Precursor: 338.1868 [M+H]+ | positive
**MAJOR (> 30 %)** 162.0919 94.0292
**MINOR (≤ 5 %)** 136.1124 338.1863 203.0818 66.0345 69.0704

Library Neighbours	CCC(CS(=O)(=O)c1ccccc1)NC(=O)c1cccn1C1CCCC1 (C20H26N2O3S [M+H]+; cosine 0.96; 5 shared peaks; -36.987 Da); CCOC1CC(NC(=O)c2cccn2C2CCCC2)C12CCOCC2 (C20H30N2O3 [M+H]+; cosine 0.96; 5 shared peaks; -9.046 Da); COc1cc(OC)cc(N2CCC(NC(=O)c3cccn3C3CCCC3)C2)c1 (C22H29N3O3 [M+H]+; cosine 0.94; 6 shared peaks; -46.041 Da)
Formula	C20H23N3O2
Groups	amide, lactam, benzene ring
Smiles	O=C(NC1CCN(c2ccccc2)C1=O)c1cccn1C1CCCC1
Instrument	Bruker timsTOF Pro 2
Collision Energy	stepped 20/40/60 eV
Ccs	187.7
